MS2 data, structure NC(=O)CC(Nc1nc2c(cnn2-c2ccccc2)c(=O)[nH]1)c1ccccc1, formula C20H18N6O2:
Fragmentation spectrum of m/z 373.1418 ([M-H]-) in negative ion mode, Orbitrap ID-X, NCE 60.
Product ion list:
41.014: 19
41.998: 8 (CNO-)
64.006: 2
65.014: 40 (C3HN2-)
65.998: 22 (C3NO-)
90.009: 4
117.045: 6
141.045: 72
158.072: 8
183.067: 21 (C10H7N4-)
184.051: 11
226.073: 100 (C11H8N5O-)
